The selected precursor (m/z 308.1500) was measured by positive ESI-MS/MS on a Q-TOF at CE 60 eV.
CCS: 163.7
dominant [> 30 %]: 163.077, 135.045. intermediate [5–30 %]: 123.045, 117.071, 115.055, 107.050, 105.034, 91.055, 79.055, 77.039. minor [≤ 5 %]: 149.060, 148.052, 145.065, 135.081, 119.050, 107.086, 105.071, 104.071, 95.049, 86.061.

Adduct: [M+H]+
Formula: C16H21NO5
Smiles: CN(CCC(=O)O)C(=O)CCc1ccc2c(c1)OCCCO2
